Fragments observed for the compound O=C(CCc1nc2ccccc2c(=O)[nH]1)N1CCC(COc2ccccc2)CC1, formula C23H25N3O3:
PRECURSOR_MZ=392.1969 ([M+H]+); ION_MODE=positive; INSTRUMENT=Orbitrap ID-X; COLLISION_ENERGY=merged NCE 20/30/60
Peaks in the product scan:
201.0659 = 100; 173.0712 = 94; 192.1382 = 71; 98.0964 = 20; 392.1967 = 4; 130.0652 = 4; 44.0496 = 3; 132.0445 = 2; 56.0495 = 2
